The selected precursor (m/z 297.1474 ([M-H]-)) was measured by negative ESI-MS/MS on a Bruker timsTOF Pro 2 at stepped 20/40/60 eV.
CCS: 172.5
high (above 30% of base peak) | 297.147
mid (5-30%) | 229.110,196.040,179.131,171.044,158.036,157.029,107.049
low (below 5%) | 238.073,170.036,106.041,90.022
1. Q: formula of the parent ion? C15H17N6O-
2. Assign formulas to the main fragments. 238.073 C12H8N5O-, 229.110 C12H13N4O-, 179.131 C9H15N4-, 158.036 C8H4N3O-, 90.022 C5H2N2-
3. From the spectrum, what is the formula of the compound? C15H18N6O
4. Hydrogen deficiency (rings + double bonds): 10
5. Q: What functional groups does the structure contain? amide; tertiary amine; nitrile; piperazine; imidazole
6. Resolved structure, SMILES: CCN1CCN(C(=O)c2c[nH]c(C#N)c2)CC1c1ncc[nH]1
